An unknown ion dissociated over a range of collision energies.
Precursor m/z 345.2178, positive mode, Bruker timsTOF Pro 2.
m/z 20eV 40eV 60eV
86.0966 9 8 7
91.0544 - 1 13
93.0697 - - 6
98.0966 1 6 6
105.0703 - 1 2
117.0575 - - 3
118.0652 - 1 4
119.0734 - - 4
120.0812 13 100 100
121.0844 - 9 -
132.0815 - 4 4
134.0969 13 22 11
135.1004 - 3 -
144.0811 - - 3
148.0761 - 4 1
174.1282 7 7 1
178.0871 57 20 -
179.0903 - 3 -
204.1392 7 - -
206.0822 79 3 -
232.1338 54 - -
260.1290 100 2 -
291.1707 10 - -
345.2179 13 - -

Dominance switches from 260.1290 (C15H18NO3+) to 120.0812 (C8H10N+) across the collision energy range.
What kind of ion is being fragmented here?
[M+H]+
Which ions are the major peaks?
260.1290 C15H18NO3+; 232.1338 C14H18NO2+; 206.0822 C11H12NO3+; 178.0871 C10H12NO2+; 134.0969 C9H12N+; 120.0812 C8H10N+; 91.0544 C7H7+
Which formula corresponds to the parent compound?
C20H28N2O3
Structure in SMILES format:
Cc1ccc(N(CC(=O)N2CCCCC2)C(=O)COCC2CC2)cc1
Record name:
2-(cyclopropylmethoxy)-N-(4-methylphenyl)-N-[2-oxo-2-(piperidin-1-yl)ethyl]acetamide
